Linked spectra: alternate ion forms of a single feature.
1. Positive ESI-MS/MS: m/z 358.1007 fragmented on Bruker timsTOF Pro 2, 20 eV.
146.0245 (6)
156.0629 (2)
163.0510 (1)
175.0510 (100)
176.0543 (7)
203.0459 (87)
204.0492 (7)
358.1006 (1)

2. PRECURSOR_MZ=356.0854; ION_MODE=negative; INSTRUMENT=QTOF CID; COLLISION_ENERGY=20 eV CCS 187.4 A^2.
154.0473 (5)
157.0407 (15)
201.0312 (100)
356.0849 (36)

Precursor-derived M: 357.0934 from 358.1007 as [M+H]+; 357.0927 from 356.0854 as [M-H]-.
formula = C18H13F2N3O3
fragments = from the [M-H]- precursor, 201.0312 C10H5N2O3-; 157.0407 C9H5N2O-; 154.0473 C8H6F2N-
smiles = O=C(Cn1c(=O)[nH]c2ccccc2c1=O)N1CCc2c(F)cc(F)cc21
